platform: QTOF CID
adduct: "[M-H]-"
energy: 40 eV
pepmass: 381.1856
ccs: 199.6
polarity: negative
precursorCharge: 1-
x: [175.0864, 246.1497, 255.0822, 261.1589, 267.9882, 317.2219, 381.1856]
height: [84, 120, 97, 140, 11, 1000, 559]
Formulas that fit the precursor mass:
C19H30N2O4S (+0.6 ppm), C22H26F4O (+2.3 ppm), C20H23FN6O (+3.0 ppm), C24H27FO3 (-4.0 ppm), C22H26N2O4 (+9.5 ppm); 67 CHNOPSFCl formulas within 10 ppm
Q: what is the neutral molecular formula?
C19H30N2O4S
Which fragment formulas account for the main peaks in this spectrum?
246.1497 C15H20NO2-
Proper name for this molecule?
N-(butan-2-yl)-4-(4-hydroxy-4-propylpiperidine-1-carbonyl)benzene-1-sulfonamide
Canonical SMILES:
CCCC1(O)CCN(C(=O)c2ccc(S(=O)(=O)NC(C)CC)cc2)CC1
